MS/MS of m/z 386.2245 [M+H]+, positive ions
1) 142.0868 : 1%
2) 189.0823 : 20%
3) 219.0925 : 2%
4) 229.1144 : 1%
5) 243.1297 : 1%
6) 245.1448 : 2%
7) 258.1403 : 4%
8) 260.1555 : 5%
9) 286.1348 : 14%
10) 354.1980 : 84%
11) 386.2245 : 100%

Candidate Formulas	C16H34Cl2FN5 (-0.8 ppm), C22H28FN3O2 (+1.7 ppm), C19H32ClF4N (+3.3 ppm); 53 CHNOPSFCl formulas within 10 ppm
Formula	C22H28FN3O2
Fragments	354.1980 C21H25FN3O+; 286.1348 C16H17FN3O+; 189.0823 C11H10FN2+
Smiles	COCC1(CC(=O)N2Cc3cnn(-c4ccc(F)cc4)c3CC(C)(C)C2)CC1
Instrument	Bruker timsTOF Pro 2
Collision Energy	20 eV
Ccs	194.4
